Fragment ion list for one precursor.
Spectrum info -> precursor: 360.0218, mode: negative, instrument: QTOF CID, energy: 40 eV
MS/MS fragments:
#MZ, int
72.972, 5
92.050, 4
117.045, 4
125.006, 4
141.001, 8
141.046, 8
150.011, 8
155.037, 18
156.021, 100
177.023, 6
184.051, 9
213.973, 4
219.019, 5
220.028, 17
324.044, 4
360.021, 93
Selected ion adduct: [M-H]-. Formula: C16H12ClN3O3S. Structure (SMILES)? O=c1c(Cl)c(NS(=O)(=O)c2ccccc2)cnn1-c1ccccc1.
